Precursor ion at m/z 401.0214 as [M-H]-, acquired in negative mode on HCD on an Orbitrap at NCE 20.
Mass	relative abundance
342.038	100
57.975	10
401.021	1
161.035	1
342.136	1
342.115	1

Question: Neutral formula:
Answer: C16H11ClN6O3S
Question: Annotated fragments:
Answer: 57.975 CNS-
Question: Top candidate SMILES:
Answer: NC(=S)n1[nH]c(-c2ccc([N+](=O)[O-])cc2)c(N=Nc2cccc(Cl)c2)c1=O
